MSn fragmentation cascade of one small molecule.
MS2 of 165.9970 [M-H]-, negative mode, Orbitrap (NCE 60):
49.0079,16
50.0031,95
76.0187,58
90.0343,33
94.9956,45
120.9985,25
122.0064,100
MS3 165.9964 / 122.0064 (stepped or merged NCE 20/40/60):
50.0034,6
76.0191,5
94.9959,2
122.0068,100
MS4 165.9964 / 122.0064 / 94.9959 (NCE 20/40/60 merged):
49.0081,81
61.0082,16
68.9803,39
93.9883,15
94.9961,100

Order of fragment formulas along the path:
C7H4NO2S-, minus CO2 gives C6H4NS-, minus CHN gives C5H3S-
Q: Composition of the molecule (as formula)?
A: C7H5NO2S
Q: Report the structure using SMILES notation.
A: N#CCc1ccsc1C(=O)O
